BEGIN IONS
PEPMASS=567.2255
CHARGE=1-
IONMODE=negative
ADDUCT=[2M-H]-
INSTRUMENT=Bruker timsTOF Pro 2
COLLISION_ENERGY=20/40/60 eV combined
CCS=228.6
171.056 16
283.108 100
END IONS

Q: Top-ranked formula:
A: C16H16N2O3
Q: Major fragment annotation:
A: 283.108 C16H15N2O3-, 171.056 C10H7N2O-
Q: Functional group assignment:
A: carboxylic acid, amide, benzene ring, pyridine
Q: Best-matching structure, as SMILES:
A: O=C(NC1CCCC1C(=O)O)c1ccc2ncccc2c1
